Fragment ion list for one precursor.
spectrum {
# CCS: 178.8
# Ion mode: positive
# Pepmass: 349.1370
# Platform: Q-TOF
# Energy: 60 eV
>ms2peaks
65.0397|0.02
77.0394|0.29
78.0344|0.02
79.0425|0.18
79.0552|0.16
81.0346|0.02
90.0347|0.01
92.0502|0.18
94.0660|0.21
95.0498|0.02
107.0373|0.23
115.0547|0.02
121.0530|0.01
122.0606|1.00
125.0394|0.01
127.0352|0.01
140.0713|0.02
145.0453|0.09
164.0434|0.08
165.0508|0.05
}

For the [M+H]+ case the neutral comes to 349.1370 - 1.0073 = 348.1297 Da.
Only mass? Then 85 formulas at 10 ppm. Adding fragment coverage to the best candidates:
C13H16N8O4 +0.8 ppm, 100%
C11H18F2N8OS +1.4 ppm, 100%
C18H21FN2O2S -3.0 ppm, 100%
C18H18F2N2O3 +3.4 ppm, 100%
C11H21N6O5P -4.0 ppm, 99%
Tied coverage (C18H18F2N2O3 / C13H16N8O4). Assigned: C18H18F2N2O3 | +3.4 ppm | RDBE 10
What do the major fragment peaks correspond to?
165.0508 C10H7F2+, loss of C8H12N2O3
164.0434 C10H6F2+, loss of C8H13N2O3
145.0453 C10H6F+, loss of C8H13FN2O3
Structure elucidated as OC1CC(c2ccc(F)c(F)c2)N(C(=O)Cc2cccc(OC)n2)C1; its formula is C18H18F2N2O3.
